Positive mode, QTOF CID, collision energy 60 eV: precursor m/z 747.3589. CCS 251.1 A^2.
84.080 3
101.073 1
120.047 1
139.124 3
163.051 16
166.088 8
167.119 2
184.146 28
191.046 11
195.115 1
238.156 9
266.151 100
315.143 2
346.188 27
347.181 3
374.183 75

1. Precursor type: [2M+H]+
2. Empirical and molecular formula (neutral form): C18H23N5O4
3. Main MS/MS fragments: 346.188 C17H24N5O3+, 238.156 C12H20N3O2+, 191.046 C9H7N2O3+, 184.146 C9H18N3O+, 163.051 C8H7N2O2+
4. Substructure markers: 84.080 = tetrahydropyridinium (piperidine type)
5. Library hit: 1-(1-{3-[3-(furan-2-yl)-1,2,4-oxadiazol-5-yl]propanoyl}piperidin-3-yl)piperazin-2-one
6. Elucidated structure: O=C(CCc1nc(-c2ccco2)no1)N1CCCC(N2CCNCC2=O)C1
